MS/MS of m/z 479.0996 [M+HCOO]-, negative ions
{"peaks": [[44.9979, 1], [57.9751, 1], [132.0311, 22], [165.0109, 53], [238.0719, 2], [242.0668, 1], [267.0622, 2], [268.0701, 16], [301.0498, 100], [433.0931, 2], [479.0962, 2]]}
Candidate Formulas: C14H27O11PS (+0.5 ppm), C17H18N6O6S (+1.3 ppm), C20H23ClN4OS2 (+2.8 ppm), C24H18O8 (+2.8 ppm); 146 CHNOPSFCl formulas within 5 ppm
Formula: C17H18N6O6S
Precursor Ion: C18H19N6O8S-
Fragments: 132.0311 C5H2N5-
Name: NBTGR
Smiles: c12ncn(C3OC(CO)C(O)C3O)c1nc(N)nc2SCc1ccc([N+](=O)[O-])cc1
Instrument: Orbitrap ID-X
Collision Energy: NCE 15/20/60 merged
